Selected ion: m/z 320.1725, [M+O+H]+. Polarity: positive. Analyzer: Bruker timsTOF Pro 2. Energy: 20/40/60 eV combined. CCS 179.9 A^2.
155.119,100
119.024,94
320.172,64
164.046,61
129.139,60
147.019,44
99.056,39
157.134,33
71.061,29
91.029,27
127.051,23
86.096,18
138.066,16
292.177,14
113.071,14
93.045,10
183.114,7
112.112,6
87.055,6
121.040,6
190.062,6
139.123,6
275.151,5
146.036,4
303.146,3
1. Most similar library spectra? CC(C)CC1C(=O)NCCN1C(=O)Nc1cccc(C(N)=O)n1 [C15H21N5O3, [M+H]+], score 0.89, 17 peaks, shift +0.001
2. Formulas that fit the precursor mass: C7H23ClFN9O (+1.6 ppm), C15H21N5O2 (+2.6 ppm), C14H26ClN3O2 (-3.4 ppm), C15H29NOS2 (+4.1 ppm), C10H21F4N5O (+6.9 ppm); 14 CHNOPSFCl formulas within 10 ppm
3. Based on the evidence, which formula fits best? C15H21N5O2
4. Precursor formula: C15H22N5O3+
5. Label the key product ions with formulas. 164.046 C7H6N3O2+, 155.119 C8H15N2O+, 147.019 C7H3N2O2+, 119.024 C6H3N2O+, 99.056 C4H7N2O+, 91.029 C5H3N2+, 86.096 C5H12N+, 71.061 C3H7N2+
6. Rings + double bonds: 8
7. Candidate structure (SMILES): CCn1cc(OC2CCCC2NC(=O)c2cncn2C)cn1
